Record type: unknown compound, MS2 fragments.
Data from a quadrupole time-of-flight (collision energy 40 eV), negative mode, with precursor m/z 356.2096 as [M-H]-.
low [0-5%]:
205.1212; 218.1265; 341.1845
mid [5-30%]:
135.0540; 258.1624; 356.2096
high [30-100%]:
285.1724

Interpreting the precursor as [M-H]- gives M = 356.2096 + 1.0073, i.e. 357.2169 Da.
Exam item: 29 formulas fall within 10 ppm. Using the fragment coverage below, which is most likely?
C19H27N5O2 +1.1 ppm, 100%
C16H28FN5O3 -2.1 ppm, 100%
C17H32N3O3P -3.5 ppm, 100%
C14H28ClN9 +3.5 ppm, 100%
C17H26F3N5 +8.0 ppm, 100%
Product-ion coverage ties C19H27N5O2 with C14H28ClN9; formula assigned as C19H27N5O2 (+1.1 ppm, RDBE 9).
Product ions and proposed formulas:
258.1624 C15H20N3O-, loss of C4H6N2O
135.0540 C7H7N2O-, loss of C12H19N3O
Annotation: CCc1nnc(C23CCCC2CN(C(=O)c2[nH]cnc2C(C)(C)C)C3)o1, C19H27N5O2
